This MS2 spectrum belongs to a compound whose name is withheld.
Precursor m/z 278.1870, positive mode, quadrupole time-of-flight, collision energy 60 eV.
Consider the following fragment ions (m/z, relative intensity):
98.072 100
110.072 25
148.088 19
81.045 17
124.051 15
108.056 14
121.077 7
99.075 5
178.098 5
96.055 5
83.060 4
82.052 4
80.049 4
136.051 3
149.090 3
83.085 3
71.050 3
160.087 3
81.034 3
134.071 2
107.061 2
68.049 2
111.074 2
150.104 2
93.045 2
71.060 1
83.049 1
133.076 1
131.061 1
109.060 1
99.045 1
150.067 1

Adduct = [M+H]+
Formula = C15H23N3O2
Smiles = Cc1cc(NC(=O)C2CCOC2)nn1C1CCCCC1
